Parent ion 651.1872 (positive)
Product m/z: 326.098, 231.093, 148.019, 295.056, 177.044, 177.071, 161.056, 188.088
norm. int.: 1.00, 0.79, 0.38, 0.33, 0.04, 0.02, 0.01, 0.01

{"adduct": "[2M+H]+", "formula": "C14H16FN3O3S", "smiles": "CNS(=O)(=O)C1CCCN(C(=O)c2ccc(F)c(C#N)c2)C1", "instrument": "Bruker timsTOF Pro 2", "collision_energy": "stepped 20/40/60 eV", "ccs": "229.3"}
